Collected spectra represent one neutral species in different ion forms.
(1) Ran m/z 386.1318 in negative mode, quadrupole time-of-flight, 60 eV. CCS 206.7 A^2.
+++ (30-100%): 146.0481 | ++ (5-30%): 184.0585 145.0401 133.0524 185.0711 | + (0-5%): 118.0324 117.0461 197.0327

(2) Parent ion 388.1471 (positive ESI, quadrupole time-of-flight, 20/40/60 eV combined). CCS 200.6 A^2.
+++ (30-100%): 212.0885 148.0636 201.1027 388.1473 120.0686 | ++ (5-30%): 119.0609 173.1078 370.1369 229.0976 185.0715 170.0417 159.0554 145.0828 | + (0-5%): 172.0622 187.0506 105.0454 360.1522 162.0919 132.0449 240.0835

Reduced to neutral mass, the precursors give 387.1391 from 386.1318 as [M-H]-, 387.1398 from 388.1471 as [M+H]+.
Q: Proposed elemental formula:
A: C20H19F2N3O3
Q: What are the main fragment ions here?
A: from the [M+H]+ precursor, 212.0885 C11H12F2NO+; 201.1027 C12H13N2O+; 148.0636 C8H8N2O+; 120.0686 C7H8N2+; 119.0609 C7H7N2+
Q: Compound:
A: 5-({1-[4-(difluoromethoxy)phenyl]-2-oxopiperidin-3-yl}amino)-2,3-dihydro-1H-indol-2-one
Q: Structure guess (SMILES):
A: c1(NC2CCCN(c3ccc(OC(F)F)cc3)C2=O)ccc2c(c1)CC(=O)N2
